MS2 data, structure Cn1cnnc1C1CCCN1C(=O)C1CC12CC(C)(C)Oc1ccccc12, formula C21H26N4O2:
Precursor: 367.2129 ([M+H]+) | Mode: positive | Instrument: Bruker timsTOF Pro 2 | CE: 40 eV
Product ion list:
70.0665  216 | 84.0571  999 | 103.0555  78 | 131.0499  450 | 145.0654  122 | 153.1143  78 | 159.0448  530 | 159.0811  88 | 160.0525  307 | 167.0861  86 | 173.0604  586 | 179.0864  549 | 182.0734  106 | 187.1128  224 | 197.0970  640 | 215.1076  786
CCS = 189.9
